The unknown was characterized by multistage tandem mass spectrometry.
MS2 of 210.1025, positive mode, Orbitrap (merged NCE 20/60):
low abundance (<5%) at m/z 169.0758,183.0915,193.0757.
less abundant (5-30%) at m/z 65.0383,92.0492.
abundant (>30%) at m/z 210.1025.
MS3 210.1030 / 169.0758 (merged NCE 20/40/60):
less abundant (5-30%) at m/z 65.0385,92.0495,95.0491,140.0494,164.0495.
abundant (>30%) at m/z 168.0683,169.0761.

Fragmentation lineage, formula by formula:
C13H12N3+, minus C2H3N gives C11H9N2+
Precursor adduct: [M+H]+
Candidate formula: C13H11N3
Structure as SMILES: Nc1ccccc1-c1nc2ccccc2[nH]1
